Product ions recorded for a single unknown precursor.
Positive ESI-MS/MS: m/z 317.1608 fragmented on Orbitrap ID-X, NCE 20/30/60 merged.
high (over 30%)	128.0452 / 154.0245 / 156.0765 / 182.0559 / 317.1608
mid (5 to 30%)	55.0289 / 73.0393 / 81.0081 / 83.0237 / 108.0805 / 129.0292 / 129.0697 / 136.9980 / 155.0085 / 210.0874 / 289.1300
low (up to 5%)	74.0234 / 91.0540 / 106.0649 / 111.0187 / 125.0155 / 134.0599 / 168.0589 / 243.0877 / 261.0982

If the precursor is [M+H]+, then M = 317.1608 - 1.0073 = 316.1535 Da.
Within 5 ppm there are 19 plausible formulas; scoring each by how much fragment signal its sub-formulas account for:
C16H20N4O3 -0.1 ppm, 93%
C10H21N8O2P +3.2 ppm, 55%
C13H21FN4O4 -3.7 ppm, 88%
C9H17FN10O2 +4.8 ppm, 55%
Given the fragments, C16H20N4O3 is the most plausible formula (-0.1 ppm; RDBE 9).
Peak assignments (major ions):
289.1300 C14H17N4O3+, loss of ethylene (C2H4)
210.0874 C9H12N3O3+, loss of C7H9N
182.0559 C7H8N3O3+, loss of C9H13N
156.0765 C6H10N3O2+, loss of C10H11NO
108.0805 C7H10N+, loss of C9H11N3O3
Possible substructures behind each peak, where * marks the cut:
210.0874 *C(=O)Nc1cnc(OCC)nc1OCC
108.0805 *Nc1ccccc1C
Output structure CCOc1ncc(NC(=O)Nc2ccccc2C)c(OCC)n1, formula C16H20N4O3.
